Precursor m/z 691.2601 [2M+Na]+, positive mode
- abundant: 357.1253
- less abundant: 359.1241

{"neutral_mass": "334.1351", "formula": "C17H22N2O3S", "rdbe": "8", "instrument": "Bruker timsTOF Pro 2", "collision_energy": "40 eV", "ccs": "269.3"}
